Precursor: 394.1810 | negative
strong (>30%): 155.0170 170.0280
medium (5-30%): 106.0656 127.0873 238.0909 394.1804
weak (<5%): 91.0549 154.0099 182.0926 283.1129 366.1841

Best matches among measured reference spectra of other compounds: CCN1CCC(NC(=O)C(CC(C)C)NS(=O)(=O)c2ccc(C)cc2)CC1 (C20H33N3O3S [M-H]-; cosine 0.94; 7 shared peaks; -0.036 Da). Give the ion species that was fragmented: [M-H]-. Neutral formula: C19H29N3O4S. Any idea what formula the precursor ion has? C19H28N3O4S-. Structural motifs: amide, lactam, sulfonamide, benzene ring. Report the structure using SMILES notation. Cc1ccc(S(=O)(=O)NC(CC(C)C)C(=O)NC2CCCCNC2=O)cc1. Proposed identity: 4-methyl-2-(4-methylbenzenesulfonamido)-N-(2-oxoazepan-3-yl)pentanamide. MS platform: Bruker timsTOF Pro 2. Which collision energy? 40 eV. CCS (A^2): 195.8.
